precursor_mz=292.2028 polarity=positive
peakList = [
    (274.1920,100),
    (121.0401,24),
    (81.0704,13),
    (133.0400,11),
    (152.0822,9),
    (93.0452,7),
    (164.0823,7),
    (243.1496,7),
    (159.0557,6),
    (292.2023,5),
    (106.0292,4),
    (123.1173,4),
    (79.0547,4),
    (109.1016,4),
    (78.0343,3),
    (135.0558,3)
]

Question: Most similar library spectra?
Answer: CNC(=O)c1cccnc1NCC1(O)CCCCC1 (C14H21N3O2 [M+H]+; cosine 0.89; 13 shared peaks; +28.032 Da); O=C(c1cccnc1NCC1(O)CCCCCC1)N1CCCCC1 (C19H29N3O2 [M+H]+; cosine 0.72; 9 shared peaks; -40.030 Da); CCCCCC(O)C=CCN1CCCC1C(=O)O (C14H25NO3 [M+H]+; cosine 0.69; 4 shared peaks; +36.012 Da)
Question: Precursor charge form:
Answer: [M+H]+
Question: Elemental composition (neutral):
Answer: C16H25N3O2
Question: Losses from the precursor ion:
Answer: H2O (water) to 274.1920
Question: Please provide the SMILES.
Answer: CNC(=O)c1cccnc1NCC1(O)CCCC(C)(C)C1
Question: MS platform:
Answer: Bruker timsTOF Pro 2
Question: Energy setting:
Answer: stepped 20/40/60 eV
Question: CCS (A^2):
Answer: 173.0
